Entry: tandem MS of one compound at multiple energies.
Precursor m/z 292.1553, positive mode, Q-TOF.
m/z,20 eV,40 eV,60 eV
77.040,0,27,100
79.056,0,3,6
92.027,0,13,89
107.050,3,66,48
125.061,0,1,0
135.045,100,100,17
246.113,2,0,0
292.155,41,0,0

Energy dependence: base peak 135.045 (C8H7O2+) at low CE -> 77.040 (C6H5+) at high CE.
Question: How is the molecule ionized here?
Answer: [M+H]+
Question: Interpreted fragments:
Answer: 135.045 C8H7O2+, 107.050 C7H7O+, 92.027 C6H4O+, 77.040 C6H5+
Question: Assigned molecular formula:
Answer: C16H21NO4
Question: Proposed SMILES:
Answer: CCOC(=O)C1CCN(C(=O)c2cccc(OC)c2)CC1
